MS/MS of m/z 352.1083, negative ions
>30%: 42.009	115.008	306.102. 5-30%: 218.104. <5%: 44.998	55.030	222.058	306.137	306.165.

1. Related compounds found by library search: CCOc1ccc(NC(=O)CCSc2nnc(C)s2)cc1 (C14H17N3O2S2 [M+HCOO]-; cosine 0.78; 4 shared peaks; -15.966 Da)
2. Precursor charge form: [M+HCOO]-
3. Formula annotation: C13H17N5O2S
4. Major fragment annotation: 306.102 C13H16N5O2S-, 115.008 C2H3N4S-
5. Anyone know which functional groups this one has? amide, thioether, benzene ring
6. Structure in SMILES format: c1cc(NC(=O)C(C)Sc2nnnn2C)ccc1OCC
7. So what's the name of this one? N-(4-ethoxyphenyl)-2-[(1-methyl-1H-tetrazol-5-yl)thio]propanamide
8. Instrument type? Orbitrap ID-X
9. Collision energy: NCE 15/20/60 merged
